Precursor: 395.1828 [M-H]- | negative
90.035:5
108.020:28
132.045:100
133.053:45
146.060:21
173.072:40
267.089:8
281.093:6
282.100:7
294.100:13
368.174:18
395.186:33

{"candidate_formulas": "C20H24N6O3 (-2.3 ppm), C22H27F3O3 (-2.9 ppm), C13H29F4N4O3P (-3.2 ppm), C11H29N10O2PS (-8.2 ppm), C16H30ClFN4O4 (-9.8 ppm); 89 CHNOPSFCl formulas within 10 ppm", "formula": "C20H24N6O3", "fragments": "368.174 C19H22N5O3-, 294.100 C15H12N5O2-, 282.100 C14H12N5O2-, 267.089 C14H11N4O2-, 173.072 C10H9N2O-, 133.053 C6H5N4-, 108.020 C4H2N3O-", "neutral_losses": "CHN (hydrogen cyanide) to 368.174", "rdbe": "12", "groups": "amide, tertiary amine, pyridine, morpholine, pyrazole", "smiles": "Cc1noc2nc(C3CC3)cc(C(=O)Nc3cnn(CCN4CCOCC4)c3)c12", "instrument": "Bruker timsTOF Pro 2", "collision_energy": "40 eV", "ccs": "206.9"}
